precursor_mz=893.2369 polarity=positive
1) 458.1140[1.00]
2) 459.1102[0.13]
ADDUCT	[2M+Na]+
NEUTRAL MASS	435.1229
FORMULA	C20H23Cl2N5O2
INSTRUMENT	Bruker timsTOF Pro 2
COLLISION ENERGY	40 eV
CCS	282.6
